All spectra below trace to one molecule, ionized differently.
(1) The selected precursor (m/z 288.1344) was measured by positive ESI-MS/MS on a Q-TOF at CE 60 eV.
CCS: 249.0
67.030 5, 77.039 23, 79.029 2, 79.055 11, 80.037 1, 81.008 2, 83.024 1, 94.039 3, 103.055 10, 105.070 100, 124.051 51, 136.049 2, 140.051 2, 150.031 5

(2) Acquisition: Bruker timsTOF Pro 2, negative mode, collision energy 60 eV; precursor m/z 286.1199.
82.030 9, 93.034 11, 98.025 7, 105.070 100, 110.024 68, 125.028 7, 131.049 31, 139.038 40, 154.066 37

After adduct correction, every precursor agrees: 287.1271 from 288.1344 as [M+H]+, 287.1272 from 286.1199 as [M-H]-.
Formula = C15H17N3O3
Fragments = from the [M-H]- precursor, 131.049 C9H7O-, 110.024 C5H4NO2-, 105.070 C8H9-
Smiles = COC(=O)c1cc(NC(=O)Cc2ccccc2C)n(C)n1
Name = methyl 1-methyl-5-[2-(2-methylphenyl)acetamido]-1H-pyrazole-3-carboxylate
